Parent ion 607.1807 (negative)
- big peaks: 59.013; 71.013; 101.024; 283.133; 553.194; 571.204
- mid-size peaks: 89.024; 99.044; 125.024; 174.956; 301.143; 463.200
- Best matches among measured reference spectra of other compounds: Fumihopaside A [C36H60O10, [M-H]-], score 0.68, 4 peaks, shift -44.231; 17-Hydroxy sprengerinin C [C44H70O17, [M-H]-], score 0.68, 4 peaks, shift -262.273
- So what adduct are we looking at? [M+Cl]-
- Candidate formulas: C29H35ClFN4O3P (-1.1 ppm), C26H36O14 (+1.4 ppm), C18H37ClF3N6O7P (+1.9 ppm), C31H38ClO6P (+3.2 ppm), C23H42ClN2O8PS (+4.4 ppm); 313 CHNOPSFCl formulas within 5 ppm
- Formula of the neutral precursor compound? C26H36O14
- NP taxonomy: Terpenoids / Triterpenoids
- In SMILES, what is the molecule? C=C1C(O)C2(O)OCC34C(CC5C(C)=CC(OC6OC(CO)C(O)C(O)C6O)C(O)C5(C)C23)OC(=O)C(O)C14O
- Name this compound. Eurycomanol 2-O-
- Family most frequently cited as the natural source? Simaroubaceae
- Instrument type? Orbitrap ID-X
- Collision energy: stepped or merged NCE 15/20/60
